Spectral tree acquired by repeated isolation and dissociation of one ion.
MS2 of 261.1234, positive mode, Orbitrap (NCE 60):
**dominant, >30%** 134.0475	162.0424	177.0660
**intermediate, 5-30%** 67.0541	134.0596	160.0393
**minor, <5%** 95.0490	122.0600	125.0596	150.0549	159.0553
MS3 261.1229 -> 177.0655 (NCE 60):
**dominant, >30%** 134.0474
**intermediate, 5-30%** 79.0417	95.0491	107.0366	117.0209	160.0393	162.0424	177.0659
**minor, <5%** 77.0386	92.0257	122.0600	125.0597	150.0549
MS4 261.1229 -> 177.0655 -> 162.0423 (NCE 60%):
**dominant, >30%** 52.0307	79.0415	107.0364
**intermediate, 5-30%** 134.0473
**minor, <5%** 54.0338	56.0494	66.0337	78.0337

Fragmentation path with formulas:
C14H17N2O3+ -(C5H8O)-> C9H9N2O2+ -(CH3)-> C8H6N2O2+
{"adduct": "[M+H]+", "formula": "C14H16N2O3", "smiles": "COc1ccc2c(=O)n(CC3(O)CCC3)cnc2c1"}
